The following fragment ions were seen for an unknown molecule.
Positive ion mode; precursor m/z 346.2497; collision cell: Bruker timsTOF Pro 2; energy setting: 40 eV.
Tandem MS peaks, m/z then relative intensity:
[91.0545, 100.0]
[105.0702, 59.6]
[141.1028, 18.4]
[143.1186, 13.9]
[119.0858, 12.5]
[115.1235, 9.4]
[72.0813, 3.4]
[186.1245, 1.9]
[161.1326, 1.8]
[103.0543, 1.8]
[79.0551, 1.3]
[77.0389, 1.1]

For [M+H]+ the neutral molecule weighs 346.2497 - 1.0073 = 345.2424.
Mass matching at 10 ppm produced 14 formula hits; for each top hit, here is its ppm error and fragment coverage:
C13H31N9S +0.3 ppm, 83%
C20H31N3O2 +2.3 ppm, 99%
C13H28FN9O +6.8 ppm, 98%
Fragment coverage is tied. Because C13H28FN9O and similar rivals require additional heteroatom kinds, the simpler C20H31N3O2 is chosen (+2.3 ppm; RDBE 7).
Proposed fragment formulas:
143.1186 C7H15N2O+, loss of C13H17NO
141.1028 C7H13N2O+, loss of C13H19NO
115.1235 C6H15N2+, loss of C14H17NO2
91.0545 C7H7+, loss of C13H25N3O2; benzyl/tropylium
72.0813 C4H10N+, loss of C16H22N2O2
The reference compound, CCC(CC)C(NC(=O)N1CCCN(CC)C(=O)C1)c1ccccc1, has the formula C20H31N3O2.
